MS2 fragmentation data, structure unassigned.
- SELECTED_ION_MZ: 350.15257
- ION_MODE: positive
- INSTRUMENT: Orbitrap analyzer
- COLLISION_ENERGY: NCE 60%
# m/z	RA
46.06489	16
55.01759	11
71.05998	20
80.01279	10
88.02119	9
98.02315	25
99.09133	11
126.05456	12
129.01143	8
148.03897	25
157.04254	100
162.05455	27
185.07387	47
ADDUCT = [M+H]+
FRAGMENTS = 185.07387 C8H13N2OS+, 162.05455 C9H8NO2+, 157.04254 C6H9N2OS+, 148.03897 C8H6NO2+, 126.05456 C6H8NO2+, 98.02315 C4H4NO2+, 71.05998 C3H7N2+, 46.06489 C2H8N+
FORMULA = C17H23N3O3S
RDBE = 8
GROUPS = amide; lactam; thioether; benzene ring
SMILES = CCN=C1SC(C(=O)Nc2cccc(OCC)c2)CC(=O)N1CC
